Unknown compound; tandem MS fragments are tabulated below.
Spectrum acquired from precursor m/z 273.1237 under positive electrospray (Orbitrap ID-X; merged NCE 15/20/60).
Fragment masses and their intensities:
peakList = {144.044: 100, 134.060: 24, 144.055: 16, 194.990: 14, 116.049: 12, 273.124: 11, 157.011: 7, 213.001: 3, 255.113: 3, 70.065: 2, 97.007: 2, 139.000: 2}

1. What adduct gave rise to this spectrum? [M+H]+
2. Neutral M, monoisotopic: 272.1161
3. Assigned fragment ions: 255.113 C15H15N2O2+, 144.044 C9H6NO+, 116.049 C8H6N+
4. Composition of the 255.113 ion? C15H15N2O2+
5. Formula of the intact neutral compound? C15H16N2O3
6. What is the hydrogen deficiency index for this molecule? 9
7. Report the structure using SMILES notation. c1cc(C(=O)N2CCCC2CC(=O)O)cc2[nH]ccc12
